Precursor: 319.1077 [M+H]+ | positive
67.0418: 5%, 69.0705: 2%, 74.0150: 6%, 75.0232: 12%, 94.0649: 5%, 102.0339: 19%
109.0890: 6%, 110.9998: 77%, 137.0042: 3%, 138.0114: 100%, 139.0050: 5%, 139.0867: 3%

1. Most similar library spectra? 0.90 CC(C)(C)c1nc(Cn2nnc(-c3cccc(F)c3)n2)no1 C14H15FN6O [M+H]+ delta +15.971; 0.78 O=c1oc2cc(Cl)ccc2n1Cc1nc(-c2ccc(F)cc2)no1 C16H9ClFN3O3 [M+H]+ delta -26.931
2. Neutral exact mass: 318.0996
3. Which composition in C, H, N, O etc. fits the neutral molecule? C14H15ClN6O
4. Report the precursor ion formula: C14H16ClN6O+
5. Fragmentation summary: 110.9998 C6H4Cl+, 75.0232 C6H3+, 74.0150 C6H2+
6. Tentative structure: CC(C)Cc1nc(Cn2nnc(-c3ccc(Cl)cc3)n2)no1
7. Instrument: Bruker timsTOF Pro 2
8. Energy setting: 60 eV
9. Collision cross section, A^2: 181.5
